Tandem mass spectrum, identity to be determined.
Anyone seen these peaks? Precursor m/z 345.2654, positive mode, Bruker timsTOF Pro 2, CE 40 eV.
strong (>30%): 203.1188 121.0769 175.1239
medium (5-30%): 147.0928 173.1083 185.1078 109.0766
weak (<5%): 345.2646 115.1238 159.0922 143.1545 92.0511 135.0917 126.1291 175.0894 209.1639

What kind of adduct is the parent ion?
[M+H]+
How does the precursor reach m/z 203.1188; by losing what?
C8H18N2
Molecular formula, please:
C20H32N4O
RDBE:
7
Assigned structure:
CCN(CC)C1CCN(C(=O)C2CCN(c3ccc(C)cn3)CC2)C1
